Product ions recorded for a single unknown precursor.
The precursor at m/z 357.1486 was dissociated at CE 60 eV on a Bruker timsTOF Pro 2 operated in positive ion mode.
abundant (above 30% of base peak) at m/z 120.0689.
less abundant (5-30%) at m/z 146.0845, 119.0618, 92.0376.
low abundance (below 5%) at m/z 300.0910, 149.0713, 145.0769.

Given [M+H]+, one obtains M = 357.1486 - 1.0073 = 356.1413 Da.
formula_candidates=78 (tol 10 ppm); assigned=C19H21ClN4O; error=+2.6 ppm; rdbe=11
Going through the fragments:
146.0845 C9H10N2+, loss of C10H12ClN2O
145.0769 C9H9N2+, loss of C10H13ClN2O
120.0689 C7H8N2+, loss of C12H14ClN2O
92.0376 C5H4N2+, loss of C14H18ClN2O
Top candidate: 6-chloro-1-[2-(4-methylpiperazin-1-yl)pyridine-4-carbonyl]-2,3-dihydro-1H-indole, C19H21ClN4O, SMILES CN1CCN(c2cc(C(=O)N3CCc4ccc(Cl)cc43)ccn2)CC1
